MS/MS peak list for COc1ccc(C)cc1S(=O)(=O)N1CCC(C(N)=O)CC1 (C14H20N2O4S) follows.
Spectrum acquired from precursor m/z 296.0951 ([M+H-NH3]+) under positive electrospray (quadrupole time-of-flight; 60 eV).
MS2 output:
65.0385 14; 65.0413 4; 77.0392 24; 78.0475 12; 82.0653 3; 89.0375 2; 91.0547 100; 98.0626 2; 105.0347 10; 106.0432 4; 109.0653 3; 126.0524 2
